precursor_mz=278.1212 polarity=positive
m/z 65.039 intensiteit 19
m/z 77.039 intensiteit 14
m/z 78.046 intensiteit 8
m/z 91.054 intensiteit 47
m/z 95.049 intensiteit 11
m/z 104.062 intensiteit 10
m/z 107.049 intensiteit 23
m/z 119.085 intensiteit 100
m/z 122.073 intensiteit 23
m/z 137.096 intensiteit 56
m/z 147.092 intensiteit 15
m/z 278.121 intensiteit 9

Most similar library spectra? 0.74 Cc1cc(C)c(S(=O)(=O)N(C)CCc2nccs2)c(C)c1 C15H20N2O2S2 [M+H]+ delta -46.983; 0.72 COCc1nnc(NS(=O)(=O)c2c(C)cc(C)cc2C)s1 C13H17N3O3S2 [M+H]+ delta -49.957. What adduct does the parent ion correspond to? [M+H]+. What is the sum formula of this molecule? C15H19NO2S. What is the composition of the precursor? C15H20NO2S+. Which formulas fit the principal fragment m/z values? 119.085 C9H11+; 104.062 C8H8+; 78.046 C6H6+; 77.039 C6H5+; 65.039 C5H5+. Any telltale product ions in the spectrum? 77.039 = phenyl. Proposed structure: Cc1cc(C)c(S(=O)(=O)n2cc(C)cc2C)c(C)c1. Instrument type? Orbitrap ID-X, MSn scans merged into one pseudo-MS2. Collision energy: NCE 20/30/40/60 merged.
